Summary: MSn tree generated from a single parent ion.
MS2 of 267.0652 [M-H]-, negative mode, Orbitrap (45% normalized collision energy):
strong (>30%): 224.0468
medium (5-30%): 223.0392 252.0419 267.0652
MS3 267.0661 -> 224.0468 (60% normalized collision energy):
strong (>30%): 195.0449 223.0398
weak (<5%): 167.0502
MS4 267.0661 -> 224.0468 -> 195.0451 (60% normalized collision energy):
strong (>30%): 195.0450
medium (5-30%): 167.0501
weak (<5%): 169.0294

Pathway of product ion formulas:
C16H11O4- -(C2H3O)-> C14H8O3- -(CHO)-> C13H7O2-
- State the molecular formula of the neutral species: C16H12O4
- Report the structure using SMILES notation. COc1c(C)c(O)cc2c1C(=O)c1ccccc1C2=O
- Structure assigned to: Rubiadin 1-methyl ether
